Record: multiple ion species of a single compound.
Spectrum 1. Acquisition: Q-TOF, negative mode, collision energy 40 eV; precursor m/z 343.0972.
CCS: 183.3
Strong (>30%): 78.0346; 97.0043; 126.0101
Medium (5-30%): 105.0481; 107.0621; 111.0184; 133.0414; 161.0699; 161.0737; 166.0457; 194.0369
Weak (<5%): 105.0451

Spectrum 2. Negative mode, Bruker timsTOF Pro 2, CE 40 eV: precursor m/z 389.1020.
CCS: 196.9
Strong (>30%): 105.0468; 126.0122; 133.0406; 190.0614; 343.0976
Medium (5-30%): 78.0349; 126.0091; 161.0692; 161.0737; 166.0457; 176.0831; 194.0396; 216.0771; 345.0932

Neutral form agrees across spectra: 344.1045 from 343.0972 as [M-H]-, 344.1038 from 389.1020 as [M+HCOO]-.
Molecular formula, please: C17H17ClN4O2
Peak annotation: from the [M-H]- precursor, 133.0414 C7H5N2O-; 126.0101 C6H5ClN-; 107.0621 C6H7N2-; 97.0043 C3HN2O2-; 78.0346 C5H4N-
Q: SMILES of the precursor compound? O=C(NCc1ccncc1)NC1CCN(c2ccc(Cl)cc2)C1=O
